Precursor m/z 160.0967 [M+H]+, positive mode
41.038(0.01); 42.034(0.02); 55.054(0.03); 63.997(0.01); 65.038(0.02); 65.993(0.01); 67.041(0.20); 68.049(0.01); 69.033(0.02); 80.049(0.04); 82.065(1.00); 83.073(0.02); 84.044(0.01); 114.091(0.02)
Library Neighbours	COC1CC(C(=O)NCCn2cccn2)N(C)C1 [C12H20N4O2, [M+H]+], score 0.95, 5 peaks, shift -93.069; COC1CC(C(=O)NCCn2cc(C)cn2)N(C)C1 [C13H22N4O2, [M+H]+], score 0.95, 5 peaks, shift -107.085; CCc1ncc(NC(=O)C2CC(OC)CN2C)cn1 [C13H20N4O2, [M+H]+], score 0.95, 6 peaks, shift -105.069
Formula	C7H13NO3
Fragments	82.065 C5H8N+, 80.049 C5H6N+, 67.041 C4H5N+, 55.054 C4H7+
Np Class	Alkaloids > Ornithine alkaloids > Pyrrolidine alkaloids
Name	(2S,4S)-4-Methoxy-1-methylpyrrolidine-2-carboxylic acid
Smiles	COC1CC(C(=O)O)N(C)C1
Reported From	Petiveria alliacea
Instrument	Orbitrap ID-X
Collision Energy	NCE 60%
